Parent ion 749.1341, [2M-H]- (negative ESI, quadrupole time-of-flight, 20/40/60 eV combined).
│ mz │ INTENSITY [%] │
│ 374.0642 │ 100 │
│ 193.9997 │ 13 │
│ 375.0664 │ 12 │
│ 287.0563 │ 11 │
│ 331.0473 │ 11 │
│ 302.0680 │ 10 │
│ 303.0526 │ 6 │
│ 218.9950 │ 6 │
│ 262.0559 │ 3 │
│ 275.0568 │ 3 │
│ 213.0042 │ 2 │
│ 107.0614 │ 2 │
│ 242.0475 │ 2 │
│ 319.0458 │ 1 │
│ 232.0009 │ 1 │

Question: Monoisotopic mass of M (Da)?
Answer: 375.0710
Question: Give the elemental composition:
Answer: C14H13ClF3N5O2
Question: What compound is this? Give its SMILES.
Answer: O=C(O)C1CCCN1Cc1nnnn1-c1ccc(Cl)cc1C(F)(F)F
Question: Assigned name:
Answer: (2R)-1-({1-[4-chloro-2-(trifluoromethyl)phenyl]-1H-1,2,3,4-tetrazol-5-yl}methyl)pyrrolidine-2-carboxylic acid
